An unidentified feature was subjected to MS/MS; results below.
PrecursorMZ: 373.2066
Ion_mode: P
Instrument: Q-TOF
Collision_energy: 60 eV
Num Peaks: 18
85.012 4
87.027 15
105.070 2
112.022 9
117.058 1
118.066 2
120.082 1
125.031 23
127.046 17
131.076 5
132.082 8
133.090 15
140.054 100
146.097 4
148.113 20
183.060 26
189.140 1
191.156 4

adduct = [M+H]+
formula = C20H28N4OS
name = 4-(2,3-dimethylphenyl)-N-[2-(5-ethyl-1,3-thiazol-2-yl)ethyl]piperazine-1-carboxamide
smiles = CCc1cnc(CCNC(=O)N2CCN(c3cccc(C)c3C)CC2)s1
